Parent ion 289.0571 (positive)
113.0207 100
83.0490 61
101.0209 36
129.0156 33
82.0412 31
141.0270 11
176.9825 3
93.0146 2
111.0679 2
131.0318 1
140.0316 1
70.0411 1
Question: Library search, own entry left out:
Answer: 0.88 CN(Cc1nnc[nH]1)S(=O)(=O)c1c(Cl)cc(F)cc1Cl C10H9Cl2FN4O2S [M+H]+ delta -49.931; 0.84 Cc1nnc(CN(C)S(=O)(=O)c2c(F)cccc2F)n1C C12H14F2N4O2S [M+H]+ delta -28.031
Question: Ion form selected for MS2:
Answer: [M+H]+
Question: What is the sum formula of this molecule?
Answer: C10H10F2N4O2S
Question: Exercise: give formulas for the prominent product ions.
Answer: 113.0207 C6H3F2+
Question: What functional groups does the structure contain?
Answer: sulfonamide, benzene ring, aryl fluoride
Question: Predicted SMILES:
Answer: CN(Cc1nnc[nH]1)S(=O)(=O)c1ccc(F)cc1F
Question: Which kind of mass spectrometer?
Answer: Bruker timsTOF Pro 2
Question: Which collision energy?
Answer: 60 eV
Question: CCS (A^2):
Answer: 160.2
